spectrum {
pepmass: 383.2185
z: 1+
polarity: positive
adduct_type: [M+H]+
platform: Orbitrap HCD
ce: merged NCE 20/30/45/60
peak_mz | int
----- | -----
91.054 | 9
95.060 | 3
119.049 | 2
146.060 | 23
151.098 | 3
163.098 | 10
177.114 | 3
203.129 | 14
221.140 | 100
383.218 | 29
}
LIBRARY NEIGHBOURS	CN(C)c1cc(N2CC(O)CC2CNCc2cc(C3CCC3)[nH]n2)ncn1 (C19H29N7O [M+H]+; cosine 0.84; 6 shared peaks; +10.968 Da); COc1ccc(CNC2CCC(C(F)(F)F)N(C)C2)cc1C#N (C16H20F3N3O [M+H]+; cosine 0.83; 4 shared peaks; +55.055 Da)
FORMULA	C20H26N6O2
FRAGMENTS	221.140 C11H17N4O+, 203.129 C11H15N4+, 163.098 C8H11N4+, 146.060 C9H8NO+, 91.054 C7H7+
GROUPS	alcohol; methoxy; secondary amine; nitrile; benzene ring; pyrrolidine; pyrimidine
SMILES	COc1ccc(CNCC2CC(O)CN2c2cc(N(C)C)ncn2)cc1C#N
